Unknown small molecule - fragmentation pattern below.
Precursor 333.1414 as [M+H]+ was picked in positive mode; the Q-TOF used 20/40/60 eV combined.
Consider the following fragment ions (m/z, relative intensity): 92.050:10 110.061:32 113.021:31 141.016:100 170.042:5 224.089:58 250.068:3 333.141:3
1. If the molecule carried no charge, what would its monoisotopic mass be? 332.1336
2. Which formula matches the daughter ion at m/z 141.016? C7H3F2O+
3. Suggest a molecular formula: C18H18F2N2O2
4. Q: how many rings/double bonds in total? 10
5. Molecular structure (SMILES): Cc1cccc(OC2CCN(C(=O)c3ccc(F)c(F)c3)CC2)n1
6. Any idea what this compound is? 2-{[1-(3,4-difluorobenzoyl)piperidin-4-yl]oxy}-6-methylpyridine
